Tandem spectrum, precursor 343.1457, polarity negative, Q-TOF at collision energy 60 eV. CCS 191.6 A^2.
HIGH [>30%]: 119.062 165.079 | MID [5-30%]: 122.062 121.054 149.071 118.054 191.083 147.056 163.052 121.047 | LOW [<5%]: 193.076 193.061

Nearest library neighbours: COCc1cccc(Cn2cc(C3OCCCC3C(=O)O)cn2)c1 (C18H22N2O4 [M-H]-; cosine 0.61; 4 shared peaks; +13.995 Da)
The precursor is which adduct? [M-H]-
Which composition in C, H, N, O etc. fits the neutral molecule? C19H21FN2O3
Best-matching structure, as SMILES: CCOC(=O)c1[nH]c(C)c(C(=O)N2CC(c3cccc(F)c3)C2)c1C
